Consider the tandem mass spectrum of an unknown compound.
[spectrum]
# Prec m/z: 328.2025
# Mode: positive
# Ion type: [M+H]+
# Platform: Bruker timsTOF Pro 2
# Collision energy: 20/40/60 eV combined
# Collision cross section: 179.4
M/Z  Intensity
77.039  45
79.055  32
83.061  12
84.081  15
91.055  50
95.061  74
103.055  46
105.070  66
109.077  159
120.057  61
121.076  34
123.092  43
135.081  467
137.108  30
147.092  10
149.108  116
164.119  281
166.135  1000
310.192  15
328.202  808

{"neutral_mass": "327.1947", "precursor_ion": "C19H26N3O2+", "fragments": "166.135 C9H16N3+; 164.119 C9H14N3+; 149.108 C9H13N2+; 135.081 C9H11O+; 109.077 C6H9N2+", "diagnostic_ions": "91.055 = benzyl/tropylium; 77.039 = phenyl", "formula": "C19H25N3O2", "rdbe": "9", "groups": "amide, methoxy, benzene ring, piperidine, pyrazole", "smiles": "COc1cc(CC(=O)N2CCC(c3cc(C)n[nH]3)CC2)ccc1C", "name": "2-(3-methoxy-4-methylphenyl)-1-[4-(3-methyl-1H-pyrazol-5-yl)piperidin-1-yl]ethan-1-one"}
